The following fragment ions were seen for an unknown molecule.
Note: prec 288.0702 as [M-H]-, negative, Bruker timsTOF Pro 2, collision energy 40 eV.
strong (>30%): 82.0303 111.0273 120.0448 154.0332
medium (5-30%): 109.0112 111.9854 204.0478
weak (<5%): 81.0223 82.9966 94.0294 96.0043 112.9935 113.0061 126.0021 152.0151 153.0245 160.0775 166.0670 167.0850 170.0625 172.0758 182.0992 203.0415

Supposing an [M-H]- ion, M works out to 288.0702 + 1.0073 = 289.0775 Da.
38 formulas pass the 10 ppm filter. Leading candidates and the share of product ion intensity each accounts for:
C15H15NO3S +0.7 ppm, 100%
C12H16FNO4S -3.2 ppm, 100%
C9H16N5O2PS +4.3 ppm, 100%
C8H12FN7O2S +6.1 ppm, 100%
Rather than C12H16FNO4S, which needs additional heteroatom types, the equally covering C15H15NO3S is selected (+0.7 ppm, RDBE 9).
Peak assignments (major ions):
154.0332 C7H8NOS-, loss of C8H6O2
153.0245 C7H7NOS-, loss of C8H7O2
120.0448 C7H6NO-, loss of C8H8O2S
111.0273 C6H7S-, loss of C9H7NO3
109.0112 C6H5S-, loss of C9H9NO3
82.9966 C4H3S-, loss of C11H11NO3
82.0303 C4H4NO-, loss of C11H10O2S
Interpreted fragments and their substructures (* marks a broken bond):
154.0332 *NC(=O)CCc1cccs1
153.0245 *NC(=O)CCc1cccs1
111.0273 *CCc1cccs1
109.0112 *CCc1cccs1
Compound: 4-{[3-(thiophen-2-yl)propanamido]methyl}benzoic acid. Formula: C15H15NO3S. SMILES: s1cccc1CCC(=O)NCc1ccc(C(=O)O)cc1.
